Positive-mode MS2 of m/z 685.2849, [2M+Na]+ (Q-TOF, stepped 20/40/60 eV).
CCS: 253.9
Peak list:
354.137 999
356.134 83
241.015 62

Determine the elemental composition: C16H21N5OS. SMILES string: CC1CCCC(C)N1C(=O)CSc1n[nH]c(-c2ccccn2)n1.
